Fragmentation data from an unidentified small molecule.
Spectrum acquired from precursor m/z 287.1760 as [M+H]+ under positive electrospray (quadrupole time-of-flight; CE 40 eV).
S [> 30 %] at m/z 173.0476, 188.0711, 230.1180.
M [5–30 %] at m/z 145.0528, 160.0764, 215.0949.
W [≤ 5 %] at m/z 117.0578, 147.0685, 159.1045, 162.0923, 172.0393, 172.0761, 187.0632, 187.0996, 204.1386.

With [M+H]+ as the ion type, we get M = 287.1760 - 1.0073 = 286.1687.
Accurate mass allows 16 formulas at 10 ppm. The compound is C17H22N2O2 (+2.1 ppm, 8 rings plus double bonds).
With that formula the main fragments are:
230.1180 C14H16NO2+, loss of C3H7N
215.0949 C13H13NO2+, loss of C4H10N
188.0711 C11H10NO2+, loss of C6H13N
160.0764 C10H10NO+, loss of C7H13NO
Output: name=N-cyclopropyl-5-methoxy-2-methyl-1-propyl-1H-indole-3-carboxamide; formula=C17H22N2O2; smiles=CCCn1c(C)c(C(=O)NC2CC2)c2cc(OC)ccc21
